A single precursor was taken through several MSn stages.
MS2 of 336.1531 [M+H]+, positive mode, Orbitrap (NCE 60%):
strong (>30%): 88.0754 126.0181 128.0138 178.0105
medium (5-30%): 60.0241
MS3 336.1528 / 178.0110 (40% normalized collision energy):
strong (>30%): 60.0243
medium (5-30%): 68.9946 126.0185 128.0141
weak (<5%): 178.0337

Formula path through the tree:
C14H21F3N3O3+, minus C8H18N2O gives C6H3F3NO2+
1. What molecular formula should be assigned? C14H20F3N3O3
2. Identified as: 3-methyl-N-[2-methyl-2-(morpholin-4-yl)propyl]-5-(trifluoromethyl)-1,2-oxazole-4-carboxamide
3. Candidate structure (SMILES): Cc1noc(C(F)(F)F)c1C(=O)NCC(C)(C)N1CCOCC1
